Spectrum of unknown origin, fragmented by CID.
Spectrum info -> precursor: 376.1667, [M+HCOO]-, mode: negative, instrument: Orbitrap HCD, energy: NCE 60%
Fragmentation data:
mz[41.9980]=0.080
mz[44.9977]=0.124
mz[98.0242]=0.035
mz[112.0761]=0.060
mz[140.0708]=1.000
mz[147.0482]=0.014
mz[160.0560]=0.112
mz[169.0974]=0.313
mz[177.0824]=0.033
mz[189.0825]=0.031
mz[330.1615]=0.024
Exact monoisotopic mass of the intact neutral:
331.1696
Neutral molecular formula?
C18H22FN3O2
Q: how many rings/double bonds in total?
9
Substructure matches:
amide; lactam; benzene ring; indole; aryl fluoride
Enter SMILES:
CC(C)NC(=O)C1CC(=O)N(CCc2c[nH]c3ccc(F)cc23)C1
